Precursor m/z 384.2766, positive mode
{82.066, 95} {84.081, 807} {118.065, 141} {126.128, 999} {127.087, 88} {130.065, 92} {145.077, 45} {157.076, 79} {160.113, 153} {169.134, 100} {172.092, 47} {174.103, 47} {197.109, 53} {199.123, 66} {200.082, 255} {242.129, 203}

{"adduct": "[M+H]+", "formula": "C22H33N5O", "diagnostic_ions": "84.081 = tetrahydropyridinium (piperidine type)", "rdbe": "9", "smiles": "Cc1ccccc1-n1ncc(NC(=O)NC2CCN(C(C)C)CC2)c1C(C)C", "instrument": "Bruker timsTOF Pro 2", "collision_energy": "60 eV", "ccs": "199.1"}
